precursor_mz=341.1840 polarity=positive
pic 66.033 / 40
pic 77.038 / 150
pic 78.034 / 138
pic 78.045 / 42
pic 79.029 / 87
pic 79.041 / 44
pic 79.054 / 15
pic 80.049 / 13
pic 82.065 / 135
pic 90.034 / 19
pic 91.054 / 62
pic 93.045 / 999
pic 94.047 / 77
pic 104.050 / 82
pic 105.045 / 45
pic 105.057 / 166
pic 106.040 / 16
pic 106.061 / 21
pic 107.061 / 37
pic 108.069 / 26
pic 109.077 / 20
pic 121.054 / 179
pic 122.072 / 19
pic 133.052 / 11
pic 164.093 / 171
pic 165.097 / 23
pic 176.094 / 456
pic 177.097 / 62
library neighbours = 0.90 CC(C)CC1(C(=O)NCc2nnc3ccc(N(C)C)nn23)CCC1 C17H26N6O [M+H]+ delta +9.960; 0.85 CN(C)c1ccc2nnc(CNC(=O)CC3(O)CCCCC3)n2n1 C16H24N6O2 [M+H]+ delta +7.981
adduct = [M+H]+
neutral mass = 340.1760
formula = C16H20N8O
fragments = 176.094 C8H10N5+, 164.093 C7H10N5+, 105.057 C7H7N+, 93.045 C5H5N2+, 77.038 C6H5+
smiles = C#CCCC1(CCC(=O)NCc2nnc3ccc(N(C)C)nn23)N=N1
instrument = Bruker timsTOF Pro 2
collision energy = 60 eV
ccs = 178.8
